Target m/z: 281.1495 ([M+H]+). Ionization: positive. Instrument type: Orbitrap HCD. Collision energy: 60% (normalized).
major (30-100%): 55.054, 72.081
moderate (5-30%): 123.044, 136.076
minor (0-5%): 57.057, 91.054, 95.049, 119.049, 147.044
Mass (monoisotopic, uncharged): 280.1423
Diagnostic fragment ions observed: 136.076 = tyrosine immonium; 91.054 = benzyl/tropylium; 72.081 = valine immonium
Neutral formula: C14H20N2O4
rdbe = 6
Report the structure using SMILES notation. C(=O)(O)C(Cc1ccc(O)cc1)NC(=O)C(N)C(C)C
What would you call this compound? Val-Tyr
